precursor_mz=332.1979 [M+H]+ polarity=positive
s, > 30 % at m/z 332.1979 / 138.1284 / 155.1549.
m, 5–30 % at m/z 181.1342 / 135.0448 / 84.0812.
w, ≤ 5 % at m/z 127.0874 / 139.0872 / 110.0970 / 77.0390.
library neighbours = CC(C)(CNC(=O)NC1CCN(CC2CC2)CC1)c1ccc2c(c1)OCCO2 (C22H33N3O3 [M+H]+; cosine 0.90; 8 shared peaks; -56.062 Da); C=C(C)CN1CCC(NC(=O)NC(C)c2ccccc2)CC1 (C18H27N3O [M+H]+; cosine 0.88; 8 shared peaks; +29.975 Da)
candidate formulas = C17H30ClNO3 (-2.4 ppm), C18H25N3O3 (+3.1 ppm), C18H28ClF2N (+8.4 ppm); 24 CHNOPSFCl formulas within 10 ppm
formula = C18H25N3O3
groups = tertiary amine; urea; benzene ring; piperidine
smiles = O=C(NCc1cccc2c1OCO2)NC1CCN(CC2CC2)CC1
instrument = Bruker timsTOF Pro 2
collision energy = stepped 20/40/60 eV
ccs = 179.6
